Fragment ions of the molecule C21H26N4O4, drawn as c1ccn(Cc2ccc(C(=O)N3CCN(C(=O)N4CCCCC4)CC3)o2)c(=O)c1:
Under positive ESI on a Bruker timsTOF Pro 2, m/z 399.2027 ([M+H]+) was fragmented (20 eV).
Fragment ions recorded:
peak_mz: 109.029; 110.061; 112.077; 221.093; 304.166; 399.203
rel. int.: 7; 5; 11; 28; 100; 30
ion: C6H5O2+; C6H8NO+; C6H10NO+; C11H13N2O3+; C16H22N3O3+; C21H27N4O4+
Collision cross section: 189.0
